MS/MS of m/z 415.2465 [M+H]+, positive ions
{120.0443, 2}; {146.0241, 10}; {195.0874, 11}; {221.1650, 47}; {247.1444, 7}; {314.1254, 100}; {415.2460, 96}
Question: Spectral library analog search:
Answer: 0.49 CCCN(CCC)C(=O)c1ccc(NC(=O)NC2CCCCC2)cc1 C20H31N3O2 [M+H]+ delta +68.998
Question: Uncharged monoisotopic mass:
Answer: 414.2379
Question: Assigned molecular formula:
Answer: C21H30N6O3
Question: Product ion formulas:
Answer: 314.1254 C15H16N5O3+, 247.1444 C14H19N2O2+, 221.1650 C13H21N2O+, 195.0874 C8H11N4O2+, 146.0241 C8H4NO2+
Question: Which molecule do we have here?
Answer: N-[4-(dipropylcarbamoyl)phenyl]-4-(5-oxo-2,5-dihydro-1H-1,2,4-triazol-3-yl)piperidine-1-carboxamide
Question: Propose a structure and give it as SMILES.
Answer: CCCN(CCC)C(=O)c1ccc(NC(=O)N2CCC(c3nc(=O)[nH][nH]3)CC2)cc1
Question: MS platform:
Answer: Bruker timsTOF Pro 2
Question: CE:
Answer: 20 eV
Question: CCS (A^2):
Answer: 195.9
